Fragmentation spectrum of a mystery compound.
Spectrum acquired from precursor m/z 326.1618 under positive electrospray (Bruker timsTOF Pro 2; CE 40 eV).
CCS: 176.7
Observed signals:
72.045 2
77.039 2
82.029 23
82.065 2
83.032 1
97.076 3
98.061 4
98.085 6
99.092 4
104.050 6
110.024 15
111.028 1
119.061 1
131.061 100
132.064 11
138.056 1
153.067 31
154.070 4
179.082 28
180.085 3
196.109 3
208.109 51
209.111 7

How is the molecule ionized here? [M+H]+
What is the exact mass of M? 325.1539
Can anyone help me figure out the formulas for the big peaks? 208.109 C10H14N3O2+, 179.082 C9H11N2O2+, 153.067 C7H9N2O2+, 131.061 C8H7N2+, 82.029 C4H4NO+
What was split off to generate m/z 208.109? C7H6N2
Formula: C17H19N5O2
Give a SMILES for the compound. Cc1cc(C(=O)N2CCN(Cc3nc4ccccc4[nH]3)CC2)on1
Assigned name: 2-{[4-(3-methyl-1,2-oxazole-5-carbonyl)piperazin-1-yl]methyl}-1H-1,3-benzodiazole
